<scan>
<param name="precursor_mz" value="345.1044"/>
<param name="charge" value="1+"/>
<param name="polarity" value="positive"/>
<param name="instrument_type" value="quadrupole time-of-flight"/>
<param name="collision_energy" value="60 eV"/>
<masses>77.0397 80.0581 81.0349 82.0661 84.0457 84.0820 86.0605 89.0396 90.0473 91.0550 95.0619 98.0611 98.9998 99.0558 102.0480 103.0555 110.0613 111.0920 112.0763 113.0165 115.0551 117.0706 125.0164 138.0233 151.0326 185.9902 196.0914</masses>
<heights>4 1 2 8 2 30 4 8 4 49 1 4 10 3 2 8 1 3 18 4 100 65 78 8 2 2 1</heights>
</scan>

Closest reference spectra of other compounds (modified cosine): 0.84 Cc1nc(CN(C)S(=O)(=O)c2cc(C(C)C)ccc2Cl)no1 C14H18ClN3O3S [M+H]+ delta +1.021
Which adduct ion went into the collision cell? [M+H]+
What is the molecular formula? C15H21ClN2O3S
Formula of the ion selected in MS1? C15H22ClN2O3S+
Label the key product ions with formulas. 117.0706 C9H9+; 115.0551 C9H7+; 112.0763 C6H10NO+; 103.0555 C8H7+; 91.0550 C7H7+; 84.0820 C5H10N+; 82.0661 C5H8N+; 77.0397 C6H5+
Which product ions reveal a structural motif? 91.0550 = benzyl/tropylium; 84.0820 = tetrahydropyridinium (piperidine type); 77.0397 = phenyl
Annotation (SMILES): CC(C)c1ccc(Cl)c(S(=O)(=O)NC2CCC(=O)N(C)C2)c1
